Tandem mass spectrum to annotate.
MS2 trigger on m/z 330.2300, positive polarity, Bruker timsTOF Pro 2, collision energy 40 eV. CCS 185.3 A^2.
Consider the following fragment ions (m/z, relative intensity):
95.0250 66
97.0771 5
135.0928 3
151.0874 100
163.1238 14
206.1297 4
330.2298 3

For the [M+H]+ case the neutral comes to 330.2300 - 1.0073 = 329.2227 Da.
Exam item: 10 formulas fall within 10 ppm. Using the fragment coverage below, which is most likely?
C15H28FN5O2 +0.1 ppm, 98%
C16H32N3O2P -1.5 ppm, 98%
C18H27N5O +3.5 ppm, 100%
Result: C18H27N5O (+3.5 ppm, RDBE 8). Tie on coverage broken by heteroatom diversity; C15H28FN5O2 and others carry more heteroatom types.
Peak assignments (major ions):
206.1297 C11H16N3O+, loss of C7H12N2
163.1238 C10H15N2+, loss of C8H13N3O
151.0874 C8H11N2O+, loss of C10H17N3
135.0928 C8H11N2+, loss of C10H17N3O
97.0771 C5H9N2+, loss of C13H19N3O
95.0250 C4H3N2O+, loss of C14H25N3
Bond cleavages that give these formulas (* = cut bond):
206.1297 *C(=O)N1CCCCC1c1nccn1CC
163.1238 *CCCCC(*)c1nccn1CC
151.0874 *C(=O)c1cnn(CC(C)C)c1
135.0928 *CCC(*)c1nccn1CC
With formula C18H27N5O, the structure that explains the spectrum is n1(CC(C)C)cc(C(=O)N2CCCCC2c2nccn2CC)cn1.
